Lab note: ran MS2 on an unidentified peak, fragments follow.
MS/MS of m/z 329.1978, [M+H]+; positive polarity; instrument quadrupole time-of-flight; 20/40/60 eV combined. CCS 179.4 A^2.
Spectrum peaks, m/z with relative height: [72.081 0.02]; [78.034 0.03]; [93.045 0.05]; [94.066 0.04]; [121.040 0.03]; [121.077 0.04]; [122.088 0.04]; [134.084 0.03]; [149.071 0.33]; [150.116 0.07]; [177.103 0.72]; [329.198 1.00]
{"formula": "C18H24N4O2", "groups": "amide, aniline nitrogen, pyridine, pyrrolidine", "smiles": "CCN(CC)c1ccc(C(=O)N2CCCC2c2cc(C)no2)cn1", "name": "N,N-diethyl-5-[2-(3-methyl-1,2-oxazol-5-yl)pyrrolidine-1-carbonyl]pyridin-2-amine"}
